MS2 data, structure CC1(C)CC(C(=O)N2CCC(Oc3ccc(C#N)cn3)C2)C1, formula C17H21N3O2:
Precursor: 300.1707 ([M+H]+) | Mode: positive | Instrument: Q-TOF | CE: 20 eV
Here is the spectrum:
{70.0657, 40} {83.0861, 33} {111.0810, 15} {121.0402, 4} {153.0665, 6} {161.0713, 4} {173.0715, 3} {180.1386, 59} {190.0980, 100} {300.1713, 67}
